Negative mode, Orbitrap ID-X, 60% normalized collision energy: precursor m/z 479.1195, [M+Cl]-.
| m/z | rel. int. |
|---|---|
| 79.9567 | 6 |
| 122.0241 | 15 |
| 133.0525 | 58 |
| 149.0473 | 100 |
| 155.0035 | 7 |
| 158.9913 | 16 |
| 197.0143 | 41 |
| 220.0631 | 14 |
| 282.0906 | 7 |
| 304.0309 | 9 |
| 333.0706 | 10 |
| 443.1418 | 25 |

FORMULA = C18H28N4O5S2
GROUPS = amide, sulfonamide, benzene ring, piperazine
SMILES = C1CCCN(S(=O)(=O)N2CCN(S(=O)(=O)c3ccc(NC(C)=O)cc3)CC2)CC1
